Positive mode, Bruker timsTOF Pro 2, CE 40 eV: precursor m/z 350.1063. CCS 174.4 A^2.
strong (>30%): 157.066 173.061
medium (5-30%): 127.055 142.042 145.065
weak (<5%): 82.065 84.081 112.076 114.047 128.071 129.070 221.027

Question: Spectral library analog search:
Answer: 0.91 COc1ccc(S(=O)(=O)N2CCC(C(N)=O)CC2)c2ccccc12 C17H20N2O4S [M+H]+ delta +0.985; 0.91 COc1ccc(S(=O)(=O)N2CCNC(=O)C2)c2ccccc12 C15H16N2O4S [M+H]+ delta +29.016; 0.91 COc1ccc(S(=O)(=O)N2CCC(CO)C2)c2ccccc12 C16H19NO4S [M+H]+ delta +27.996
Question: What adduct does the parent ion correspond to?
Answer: [M+H]+
Question: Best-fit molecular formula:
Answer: C17H19NO5S
Question: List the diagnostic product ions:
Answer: 84.081 = tetrahydropyridinium (piperidine type)
Question: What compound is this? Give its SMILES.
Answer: COc1ccc(S(=O)(=O)N2CCC(C(=O)O)CC2)c2ccccc12
